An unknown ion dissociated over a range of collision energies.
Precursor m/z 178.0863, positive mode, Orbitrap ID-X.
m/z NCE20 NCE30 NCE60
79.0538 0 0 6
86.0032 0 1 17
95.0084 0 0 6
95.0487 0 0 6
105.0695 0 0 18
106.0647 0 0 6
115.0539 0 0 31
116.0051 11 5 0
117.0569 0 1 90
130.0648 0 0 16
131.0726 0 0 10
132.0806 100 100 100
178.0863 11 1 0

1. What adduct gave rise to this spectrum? [M+H]+
2. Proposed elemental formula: C10H11NO2
3. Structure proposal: C1(C(=O)O)CCNc2ccccc21
